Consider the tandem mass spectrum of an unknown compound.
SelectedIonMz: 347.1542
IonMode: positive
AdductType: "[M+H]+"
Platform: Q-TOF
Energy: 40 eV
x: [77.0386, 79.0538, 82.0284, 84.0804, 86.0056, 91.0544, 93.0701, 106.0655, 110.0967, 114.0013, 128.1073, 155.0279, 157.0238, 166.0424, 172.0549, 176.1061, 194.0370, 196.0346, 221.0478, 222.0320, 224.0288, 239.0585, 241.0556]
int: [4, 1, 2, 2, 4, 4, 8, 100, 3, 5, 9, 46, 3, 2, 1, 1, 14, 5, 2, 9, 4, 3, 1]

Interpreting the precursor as [M+H]+ gives M = 347.1542 - 1.0073, i.e. 346.1469 Da.
Formula: C17H22N4O2S, +1.7 ppm, RDBE 9 (one of 70 candidates at 10 ppm).
Formulas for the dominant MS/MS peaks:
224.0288 C12H6N3S+, loss of C5H17NO2
155.0279 C6H7N2OS+, loss of C11H16N2O
106.0655 C7H8N+, loss of C10H15N3O2S
93.0701 C7H9+, loss of C10H14N4O2S
91.0544 C7H7+, loss of C10H16N4O2S; benzyl/tropylium
77.0386 C6H5+, loss of C11H18N4O2S; phenyl
Confirmed: C(NC(=O)c1c(C)nsc1NC)c1ccc(NC(=O)CCC)cc1 (C17H22N4O2S).
